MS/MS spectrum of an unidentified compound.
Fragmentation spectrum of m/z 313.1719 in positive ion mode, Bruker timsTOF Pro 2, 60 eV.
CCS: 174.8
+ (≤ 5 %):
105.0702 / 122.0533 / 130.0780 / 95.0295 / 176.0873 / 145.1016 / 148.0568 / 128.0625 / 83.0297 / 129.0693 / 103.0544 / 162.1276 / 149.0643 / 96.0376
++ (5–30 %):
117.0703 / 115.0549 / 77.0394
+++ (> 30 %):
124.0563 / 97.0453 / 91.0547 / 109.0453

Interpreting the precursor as [M+H]+ gives M = 313.1719 - 1.0073, i.e. 312.1646 Da.
formula_candidates=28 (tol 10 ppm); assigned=C19H21FN2O; error=+2.7 ppm; rdbe=10
The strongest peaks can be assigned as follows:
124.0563 C7H7FN+, loss of C12H15NO
122.0533 C8H7F+, loss of C11H15N2O
117.0703 C9H9+, loss of C10H13FN2O
109.0453 C7H6F+, loss of C12H16N2O; fluorobenzyl
105.0702 C8H9+, loss of C11H13FN2O
97.0453 C6H6F+, loss of C13H16N2O
91.0547 C7H7+, loss of C12H15FN2O; benzyl/tropylium
Parts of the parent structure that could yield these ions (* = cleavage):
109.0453 *C(*)c1ccc(F)cc1
97.0453 *c1ccc(F)cc1
91.0547 *C(*)c1ccccc1
Formula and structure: C19H21FN2O; NC(=O)C(c1ccc(F)cc1)N1CCCC(c2ccccc2)C1
